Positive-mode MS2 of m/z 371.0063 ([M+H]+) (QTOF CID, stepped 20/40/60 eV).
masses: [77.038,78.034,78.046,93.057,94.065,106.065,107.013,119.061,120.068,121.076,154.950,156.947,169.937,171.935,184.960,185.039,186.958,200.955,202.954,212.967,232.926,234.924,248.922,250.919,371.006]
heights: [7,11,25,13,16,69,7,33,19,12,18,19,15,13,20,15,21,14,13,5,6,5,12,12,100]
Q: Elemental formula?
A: C14H15BrN2O3S
Q: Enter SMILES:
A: COc1ccc(S(=O)(=O)NCCc2ccccn2)cc1Br
Q: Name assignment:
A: 3-bromo-4-methoxy-N-[2-(pyridin-2-yl)ethyl]benzene-1-sulfonamide
